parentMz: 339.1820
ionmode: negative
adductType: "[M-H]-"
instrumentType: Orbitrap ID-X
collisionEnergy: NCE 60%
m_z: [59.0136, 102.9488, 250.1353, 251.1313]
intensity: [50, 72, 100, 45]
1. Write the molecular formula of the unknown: C19H24N4O2
2. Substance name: 2-(2-((2-ethyl-5-methyl-3-phenylpyrazolo[1,5-a]pyrimidin-7-yl)amino)ethoxy)ethanol
3. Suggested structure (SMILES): c1(-c2ccccc2)c(CC)nn2c(NCCOCCO)cc(C)nc12
